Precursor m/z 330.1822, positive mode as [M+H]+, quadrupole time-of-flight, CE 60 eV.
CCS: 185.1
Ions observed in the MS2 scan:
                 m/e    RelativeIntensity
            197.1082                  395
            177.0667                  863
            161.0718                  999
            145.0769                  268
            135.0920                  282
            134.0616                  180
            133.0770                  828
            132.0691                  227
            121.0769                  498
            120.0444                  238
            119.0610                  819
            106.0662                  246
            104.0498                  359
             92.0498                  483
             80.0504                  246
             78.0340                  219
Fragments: 177.0667 C9H9N2O2+; 161.0718 C9H9N2O+; 133.0770 C8H9N2+
Formula: C18H23N3O3
Rdbe: 9
Groups: amide, lactam, pyridine, morpholine, pyrrolidine
Smiles: CN1C(=O)COC(C(=O)N2CCCC23CCC3)C1c1cccnc1
